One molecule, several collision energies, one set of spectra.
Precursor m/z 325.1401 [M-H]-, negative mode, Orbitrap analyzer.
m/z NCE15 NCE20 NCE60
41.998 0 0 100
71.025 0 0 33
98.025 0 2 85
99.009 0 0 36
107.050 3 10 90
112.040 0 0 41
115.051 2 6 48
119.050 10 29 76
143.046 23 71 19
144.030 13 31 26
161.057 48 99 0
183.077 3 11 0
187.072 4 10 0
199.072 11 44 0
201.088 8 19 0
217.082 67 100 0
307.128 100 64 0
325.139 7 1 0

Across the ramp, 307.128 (C15H19N2O5-) is the base peak at the low end and 41.998 (CNO-) at the high end.
Peak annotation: 307.128 C15H19N2O5-; 217.082 C8H13N2O5-; 201.088 C8H13N2O4-; 199.072 C8H11N2O4-; 187.072 C7H11N2O4-; 183.077 C8H11N2O3-; 161.057 C5H9N2O4-; 144.030 C5H6NO4-. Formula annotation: C15H22N2O6. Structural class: Carboxylic acids and derivatives / Amino acids, peptides, and analogues. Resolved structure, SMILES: CC(NC(=O)C(N)CC(O)C(=O)O)C(O)C12CC1CC=CC2=O.
